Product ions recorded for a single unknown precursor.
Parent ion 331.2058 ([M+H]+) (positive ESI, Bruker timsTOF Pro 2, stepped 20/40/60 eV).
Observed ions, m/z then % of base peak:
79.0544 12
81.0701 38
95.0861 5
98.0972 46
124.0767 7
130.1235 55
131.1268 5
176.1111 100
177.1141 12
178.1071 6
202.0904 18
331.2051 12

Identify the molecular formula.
C16H30N2O3S
List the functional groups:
urea
Structure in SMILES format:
C1(NC(=O)NCCC2CCCCO2)CCCCC1S(=O)CC
